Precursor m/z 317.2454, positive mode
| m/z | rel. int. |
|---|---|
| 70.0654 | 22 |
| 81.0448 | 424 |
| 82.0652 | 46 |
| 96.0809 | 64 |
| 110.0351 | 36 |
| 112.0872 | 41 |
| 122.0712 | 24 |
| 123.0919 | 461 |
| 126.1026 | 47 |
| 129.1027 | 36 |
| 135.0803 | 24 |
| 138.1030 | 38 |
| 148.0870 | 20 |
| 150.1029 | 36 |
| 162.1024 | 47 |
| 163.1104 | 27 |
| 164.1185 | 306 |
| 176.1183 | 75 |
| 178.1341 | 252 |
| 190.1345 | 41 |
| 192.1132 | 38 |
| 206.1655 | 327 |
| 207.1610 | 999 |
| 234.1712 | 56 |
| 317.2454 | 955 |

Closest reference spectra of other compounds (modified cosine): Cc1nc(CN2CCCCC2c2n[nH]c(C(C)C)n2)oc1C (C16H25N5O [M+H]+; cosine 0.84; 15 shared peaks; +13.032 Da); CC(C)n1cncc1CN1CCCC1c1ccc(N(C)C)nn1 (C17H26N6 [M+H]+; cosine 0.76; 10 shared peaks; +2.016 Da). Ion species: [M+H]+. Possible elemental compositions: C19H31F3 (+1.1 ppm), C17H28N6 (+1.8 ppm), C16H32N2O4 (+6.1 ppm), C21H32O2 (-6.7 ppm), C14H32N6S (-8.8 ppm); 7 CHNOPSFCl formulas within 10 ppm. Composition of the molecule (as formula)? C17H28N6. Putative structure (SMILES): CC(C)c1nc(C2CCCCN2Cc2nccn2C(C)C)n[nH]1. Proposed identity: 2-[5-(propan-2-yl)-1H-1,2,4-triazol-3-yl]-1-{[1-(propan-2-yl)-1H-imidazol-2-yl]methyl}piperidine. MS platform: Bruker timsTOF Pro 2. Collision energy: 20/40/60 eV combined. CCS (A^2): 177.8.
